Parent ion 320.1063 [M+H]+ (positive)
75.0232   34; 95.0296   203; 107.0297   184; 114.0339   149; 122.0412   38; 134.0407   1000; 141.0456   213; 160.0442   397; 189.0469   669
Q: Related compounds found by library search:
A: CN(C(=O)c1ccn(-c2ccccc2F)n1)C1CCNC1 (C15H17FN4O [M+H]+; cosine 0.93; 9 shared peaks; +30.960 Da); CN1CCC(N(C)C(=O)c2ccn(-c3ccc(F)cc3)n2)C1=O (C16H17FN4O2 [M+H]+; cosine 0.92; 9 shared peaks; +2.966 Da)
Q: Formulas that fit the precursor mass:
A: C18H13F4N (+1.9 ppm), C9H18N7O2PS (+3.1 ppm), C15H14FN3O4 (+6.9 ppm), C7H13F4N7O3 (-8.1 ppm); 60 CHNOPSFCl formulas within 10 ppm
Q: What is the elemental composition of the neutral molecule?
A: C15H14FN3O4
Q: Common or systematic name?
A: 4-[1-(2-fluorophenyl)-1H-pyrazole-3-carbonyl]morpholine-2-carboxylic acid
Q: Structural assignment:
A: O=C(O)C1CN(C(=O)c2ccn(-c3ccccc3F)n2)CCO1
Q: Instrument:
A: Bruker timsTOF Pro 2
Q: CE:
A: 60 eV
Q: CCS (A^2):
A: 168.8
